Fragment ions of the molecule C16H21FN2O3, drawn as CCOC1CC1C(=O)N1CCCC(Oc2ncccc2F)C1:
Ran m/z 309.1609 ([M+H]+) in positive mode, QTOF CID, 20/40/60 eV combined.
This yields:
strong (>30%): 84.081 196.134
medium (5-30%): 85.028 168.102 309.161
weak (<5%): 122.097 150.092
CCS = 166.4
